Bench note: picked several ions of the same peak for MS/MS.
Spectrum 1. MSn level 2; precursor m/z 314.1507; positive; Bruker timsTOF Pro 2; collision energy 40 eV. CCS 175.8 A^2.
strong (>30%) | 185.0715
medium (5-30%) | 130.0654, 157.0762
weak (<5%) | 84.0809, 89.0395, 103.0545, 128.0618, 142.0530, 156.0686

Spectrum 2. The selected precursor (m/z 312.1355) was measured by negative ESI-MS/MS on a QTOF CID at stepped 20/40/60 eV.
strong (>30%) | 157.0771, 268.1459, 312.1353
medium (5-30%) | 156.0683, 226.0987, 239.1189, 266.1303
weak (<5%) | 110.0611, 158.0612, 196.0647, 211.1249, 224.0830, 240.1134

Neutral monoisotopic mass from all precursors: 313.1434 from 314.1507 as [M+H]+, 313.1428 from 312.1355 as [M-H]-.
Formula	C17H19N3O3
Fragments	from the [M-H]- precursor, 268.1459 C16H18N3O-, 266.1303 C16H16N3O-, 239.1189 C15H15N2O-, 226.0987 C13H12N3O-, 157.0771 C10H9N2-
Smiles	Cc1cc(C(=O)N2CCCC2(C)C(=O)O)ccc1-n1cccn1
